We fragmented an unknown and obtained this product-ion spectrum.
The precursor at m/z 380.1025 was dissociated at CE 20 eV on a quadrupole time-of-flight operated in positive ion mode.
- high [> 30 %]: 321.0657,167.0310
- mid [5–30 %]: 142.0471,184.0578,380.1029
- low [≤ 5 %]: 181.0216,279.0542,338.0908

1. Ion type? [M+H]+
2. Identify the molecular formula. C18H13F4N3O2
3. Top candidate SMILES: CC(=O)NC(Cc1nc(-c2ccc(F)c(F)c2)no1)c1c(F)cccc1F
